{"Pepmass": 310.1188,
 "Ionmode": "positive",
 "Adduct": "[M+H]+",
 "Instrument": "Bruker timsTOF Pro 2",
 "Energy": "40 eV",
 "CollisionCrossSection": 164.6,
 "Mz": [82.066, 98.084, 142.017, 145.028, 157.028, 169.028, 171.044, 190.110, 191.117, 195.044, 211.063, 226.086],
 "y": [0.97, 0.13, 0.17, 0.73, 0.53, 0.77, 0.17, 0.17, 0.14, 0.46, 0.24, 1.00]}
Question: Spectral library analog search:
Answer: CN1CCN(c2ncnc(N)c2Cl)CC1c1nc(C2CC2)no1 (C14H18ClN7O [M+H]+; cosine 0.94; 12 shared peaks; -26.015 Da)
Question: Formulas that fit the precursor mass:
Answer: C12H16ClN7O (+3.4 ppm), C14H22ClF2NS (-4.6 ppm), C12H24ClN3S2 (+4.9 ppm), C9H19F4N3O2S (-6.1 ppm), C10H20FN5OS2 (+7.1 ppm); 41 CHNOPSFCl formulas within 10 ppm
Question: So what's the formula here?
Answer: C12H16ClN7O
Question: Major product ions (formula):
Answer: 226.086 C9H13ClN5+; 195.044 C8H8ClN4+; 190.110 C9H12N5+; 169.028 C6H6ClN4+; 157.028 C5H6ClN4+; 145.028 C4H6ClN4+; 142.017 C5H5ClN3+; 82.066 C5H8N+
Question: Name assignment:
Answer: 5-chloro-6-[4-methyl-3-(3-methyl-1,2,4-oxadiazol-5-yl)piperazin-1-yl]pyrimidin-4-amine
Question: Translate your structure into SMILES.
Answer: Cc1noc(C2CN(c3ncnc(N)c3Cl)CCN2C)n1
